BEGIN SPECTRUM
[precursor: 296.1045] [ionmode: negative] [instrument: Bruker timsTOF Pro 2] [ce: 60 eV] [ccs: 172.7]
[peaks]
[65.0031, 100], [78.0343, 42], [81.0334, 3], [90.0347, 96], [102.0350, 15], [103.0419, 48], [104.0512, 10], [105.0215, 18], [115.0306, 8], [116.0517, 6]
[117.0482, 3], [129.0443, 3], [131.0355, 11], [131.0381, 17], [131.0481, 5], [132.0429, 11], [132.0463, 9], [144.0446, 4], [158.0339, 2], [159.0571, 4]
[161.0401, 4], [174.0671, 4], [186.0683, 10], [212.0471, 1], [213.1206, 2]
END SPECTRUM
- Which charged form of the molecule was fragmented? [M-H]-
- Formula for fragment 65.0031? C4HO-
- Name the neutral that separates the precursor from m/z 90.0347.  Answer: C10H10N2O3
- Based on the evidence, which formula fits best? C16H15N3O3
- double_bond_equivalents: 11
- Can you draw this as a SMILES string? Cc1noc2nc(C3CC3)cc(C(=O)NCc3ccco3)c12
